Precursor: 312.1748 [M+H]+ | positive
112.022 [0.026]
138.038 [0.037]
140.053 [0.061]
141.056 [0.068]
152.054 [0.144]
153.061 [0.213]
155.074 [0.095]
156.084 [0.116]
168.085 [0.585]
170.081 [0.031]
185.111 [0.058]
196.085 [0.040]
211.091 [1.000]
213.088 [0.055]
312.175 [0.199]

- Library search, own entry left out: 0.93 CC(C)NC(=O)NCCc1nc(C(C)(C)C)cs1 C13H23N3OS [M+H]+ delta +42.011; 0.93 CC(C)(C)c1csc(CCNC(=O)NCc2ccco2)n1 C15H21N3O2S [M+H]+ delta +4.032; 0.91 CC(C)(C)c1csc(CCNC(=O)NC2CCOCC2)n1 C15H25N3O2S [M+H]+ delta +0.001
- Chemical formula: C15H25N3O2S
- Fragment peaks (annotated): 211.091 C10H15N2OS+; 168.085 C9H14NS+; 153.061 C8H11NS+
- Title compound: 3-[2-(4-tert-butyl-1,3-thiazol-2-yl)ethyl]-1-[(oxolan-3-yl)methyl]urea
- 2D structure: N(CC1CCOC1)C(=O)NCCc1nc(C(C)(C)C)cs1
- MS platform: Bruker timsTOF Pro 2
- Which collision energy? stepped 20/40/60 eV
- Collision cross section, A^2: 176.3
